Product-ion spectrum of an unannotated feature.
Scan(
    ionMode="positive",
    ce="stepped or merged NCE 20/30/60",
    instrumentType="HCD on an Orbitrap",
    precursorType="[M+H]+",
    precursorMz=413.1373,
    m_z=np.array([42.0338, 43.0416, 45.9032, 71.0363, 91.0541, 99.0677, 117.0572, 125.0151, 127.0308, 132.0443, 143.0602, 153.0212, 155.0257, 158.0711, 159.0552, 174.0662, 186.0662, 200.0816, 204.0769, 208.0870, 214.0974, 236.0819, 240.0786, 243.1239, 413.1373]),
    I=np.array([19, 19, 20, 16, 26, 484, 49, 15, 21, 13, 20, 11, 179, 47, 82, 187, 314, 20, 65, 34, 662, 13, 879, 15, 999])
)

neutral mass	412.1302
precursor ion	C21H22ClN4O3+
fragments	240.0786 C12H15ClNO2+, 214.0974 C12H12N3O+, 186.0662 C10H8N3O+, 174.0662 C9H8N3O+, 158.0711 C9H8N3+, 155.0257 C8H8ClO+, 117.0572 C8H7N+, 99.0677 C5H9NO+
formula	C21H21ClN4O3
rdbe	13
groups	amide; benzene ring; pyridine; aryl chloride
smiles	O=C(COc1ccc(Cl)c(C)c1)NCCCn1nc(-c2ccncc2)ccc1=O
